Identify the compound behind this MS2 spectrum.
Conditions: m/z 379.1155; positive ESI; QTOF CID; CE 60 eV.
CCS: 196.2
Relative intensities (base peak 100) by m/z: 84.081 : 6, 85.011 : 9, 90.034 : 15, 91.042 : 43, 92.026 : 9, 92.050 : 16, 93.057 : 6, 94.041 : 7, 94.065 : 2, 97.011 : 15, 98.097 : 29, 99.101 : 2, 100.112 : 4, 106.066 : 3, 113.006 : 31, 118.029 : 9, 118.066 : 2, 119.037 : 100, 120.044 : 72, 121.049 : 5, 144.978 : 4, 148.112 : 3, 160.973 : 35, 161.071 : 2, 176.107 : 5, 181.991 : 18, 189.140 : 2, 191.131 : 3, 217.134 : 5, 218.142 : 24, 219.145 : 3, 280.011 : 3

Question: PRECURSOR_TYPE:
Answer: [M+H]+
Question: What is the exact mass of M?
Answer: 378.1072
Question: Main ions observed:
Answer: 160.973 C5H5O2S2+; 120.044 C7H6NO+; 119.037 C7H5NO+; 98.097 C6H12N+; 91.042 C6H5N+
Question: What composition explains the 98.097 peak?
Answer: C6H12N+
Question: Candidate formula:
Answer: C18H22N2O3S2
Question: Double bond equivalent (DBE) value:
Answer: 9
Question: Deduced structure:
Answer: Cc1ccc(S(=O)(=O)Nc2ccc(C(=O)N3CCC(C)CC3)cc2)s1
